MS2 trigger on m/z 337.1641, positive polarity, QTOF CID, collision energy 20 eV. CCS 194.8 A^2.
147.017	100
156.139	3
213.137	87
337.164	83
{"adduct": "[M+Na]+", "formula": "C17H22N4O2", "precursor_ion": "C17H22N4NaO2+", "smiles": "c1(C)cccc(N2CCN(C(=O)Nc3cc(C)on3)CC2)c1C", "name": "4-(2,3-dimethylphenyl)-N-(5-methyl-1,2-oxazol-3-yl)piperazine-1-carboxamide"}
